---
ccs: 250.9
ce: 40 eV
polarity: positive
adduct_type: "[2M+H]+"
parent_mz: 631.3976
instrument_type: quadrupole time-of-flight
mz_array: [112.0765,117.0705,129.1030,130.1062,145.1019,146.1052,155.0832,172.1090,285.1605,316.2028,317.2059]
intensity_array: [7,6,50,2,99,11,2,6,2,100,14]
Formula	C18H25N3O2
Smiles	CN1CC(NC(=O)NCc2ccc(C3CCC3)cc2)CCC1=O
